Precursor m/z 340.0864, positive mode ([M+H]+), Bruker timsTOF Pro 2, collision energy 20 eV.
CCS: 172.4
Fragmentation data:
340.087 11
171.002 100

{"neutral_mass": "339.0786", "formula": "C15H15ClFN3O3", "smiles": "c1c(C)c(F)cc(Cl)c1C(=O)N1CCCC2(C1)NC(=O)NC2=O"}
